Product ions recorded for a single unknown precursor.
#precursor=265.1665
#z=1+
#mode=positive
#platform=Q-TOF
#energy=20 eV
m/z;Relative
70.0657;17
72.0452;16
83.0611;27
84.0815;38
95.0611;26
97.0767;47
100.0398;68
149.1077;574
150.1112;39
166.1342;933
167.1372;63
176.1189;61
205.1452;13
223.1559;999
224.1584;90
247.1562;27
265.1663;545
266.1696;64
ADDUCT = [M+H]+
FORMULA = C13H20N4O2
SMILES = CC(=O)NCC(=O)N1CCCCC1c1ccnn1C
NAME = N-{2-[2-(1-methyl-1H-pyrazol-5-yl)piperidin-1-yl]-2-oxoethyl}acetamide
